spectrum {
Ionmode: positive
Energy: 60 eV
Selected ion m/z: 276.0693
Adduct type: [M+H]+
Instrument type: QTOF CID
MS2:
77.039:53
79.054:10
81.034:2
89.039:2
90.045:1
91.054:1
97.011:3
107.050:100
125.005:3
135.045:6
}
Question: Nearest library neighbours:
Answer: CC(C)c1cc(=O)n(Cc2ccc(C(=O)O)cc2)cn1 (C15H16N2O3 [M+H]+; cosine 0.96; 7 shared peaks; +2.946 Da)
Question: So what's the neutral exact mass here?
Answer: 275.0616
Question: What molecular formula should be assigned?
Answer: C14H13NO3S
Question: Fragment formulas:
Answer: 135.045 C8H7O2+; 107.050 C7H7O+; 79.054 C6H7+; 77.039 C6H5+
Question: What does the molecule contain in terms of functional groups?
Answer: carboxylic acid; amide; benzene ring; thiophene
Question: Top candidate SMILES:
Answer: Cc1cscc1C(=O)NCc1ccc(C(=O)O)cc1
